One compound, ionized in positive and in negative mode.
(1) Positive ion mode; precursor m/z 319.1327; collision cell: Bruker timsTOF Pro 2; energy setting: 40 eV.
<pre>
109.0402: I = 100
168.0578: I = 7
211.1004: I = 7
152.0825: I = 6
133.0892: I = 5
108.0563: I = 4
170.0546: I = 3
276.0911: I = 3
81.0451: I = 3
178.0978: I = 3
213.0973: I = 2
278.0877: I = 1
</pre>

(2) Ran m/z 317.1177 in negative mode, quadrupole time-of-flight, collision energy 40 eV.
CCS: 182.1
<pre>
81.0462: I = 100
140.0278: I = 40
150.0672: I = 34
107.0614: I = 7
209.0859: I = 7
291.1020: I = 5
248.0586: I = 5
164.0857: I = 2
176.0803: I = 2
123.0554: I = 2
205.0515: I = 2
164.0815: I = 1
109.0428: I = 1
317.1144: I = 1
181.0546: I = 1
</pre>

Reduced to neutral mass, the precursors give 318.1254 from 319.1327 as [M+H]+, 318.1250 from 317.1177 as [M-H]-.
Formula	C16H19ClN4O
Fragments	from the [M-H]- precursor, 291.1020 C14H16ClN4O-, 209.0859 C11H14ClN2-, 150.0672 C7H8N3O-, 140.0278 C7H7ClN-, 81.0462 C4H5N2-
Smiles	Cc1[nH]cnc1C(=O)N1CCN(c2cccc(Cl)c2C)CC1
